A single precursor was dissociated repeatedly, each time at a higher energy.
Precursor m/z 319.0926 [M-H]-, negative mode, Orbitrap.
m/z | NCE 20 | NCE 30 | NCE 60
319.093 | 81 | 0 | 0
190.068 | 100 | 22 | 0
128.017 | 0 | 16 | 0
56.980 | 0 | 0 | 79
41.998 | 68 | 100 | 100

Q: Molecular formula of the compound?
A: C13H18F2N2O3S
Q: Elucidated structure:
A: COCc1ncc(C(=O)NCC2(O)CCC(F)(F)CC2)s1
